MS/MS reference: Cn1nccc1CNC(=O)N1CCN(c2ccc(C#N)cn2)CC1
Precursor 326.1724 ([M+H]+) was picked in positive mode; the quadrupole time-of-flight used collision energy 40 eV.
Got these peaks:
83.060 9 C4H7N2+
95.061 100 C5H7N2+
103.029 3 C6H3N2+
119.060 2 C7H7N2+
138.067 25 C6H8N3O+
146.072 64 C8H8N3+
172.088 20 C10H10N3+
173.083 15 C9H9N4+
189.114 4 C10H13N4+
215.094 13 C11H11N4O+
CCS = 165.2
